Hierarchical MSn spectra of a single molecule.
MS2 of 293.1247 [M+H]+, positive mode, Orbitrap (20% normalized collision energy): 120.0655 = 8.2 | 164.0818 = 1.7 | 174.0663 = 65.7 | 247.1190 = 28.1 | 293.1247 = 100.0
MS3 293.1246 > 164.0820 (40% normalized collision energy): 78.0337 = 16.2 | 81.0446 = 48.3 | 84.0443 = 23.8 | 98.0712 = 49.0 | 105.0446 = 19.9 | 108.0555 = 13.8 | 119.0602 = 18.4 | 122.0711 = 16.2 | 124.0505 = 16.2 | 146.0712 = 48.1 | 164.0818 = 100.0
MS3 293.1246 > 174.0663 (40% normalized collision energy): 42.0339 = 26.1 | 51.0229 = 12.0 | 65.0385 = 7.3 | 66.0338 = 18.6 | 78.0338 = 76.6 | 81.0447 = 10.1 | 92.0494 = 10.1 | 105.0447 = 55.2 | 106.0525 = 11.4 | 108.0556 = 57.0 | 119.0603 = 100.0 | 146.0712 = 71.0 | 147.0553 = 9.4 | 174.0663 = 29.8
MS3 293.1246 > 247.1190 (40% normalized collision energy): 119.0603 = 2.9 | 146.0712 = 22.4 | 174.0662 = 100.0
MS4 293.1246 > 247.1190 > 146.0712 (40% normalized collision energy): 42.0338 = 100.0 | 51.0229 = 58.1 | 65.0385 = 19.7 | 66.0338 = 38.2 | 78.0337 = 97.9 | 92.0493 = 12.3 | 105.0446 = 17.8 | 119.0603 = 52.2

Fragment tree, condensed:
C13H17N4O4+ -(C4H9NO3)-> C9H8N3O+
C13H17N4O4+ -(CH2O2)-> C12H15N4O2+ -(C4H7NO2)-> C8H8N3+
Question: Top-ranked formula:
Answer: C13H16N4O4
Question: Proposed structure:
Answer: Cc1cc2ncc(C(=O)NCC(C)(O)C(=O)O)c(C)n2n1
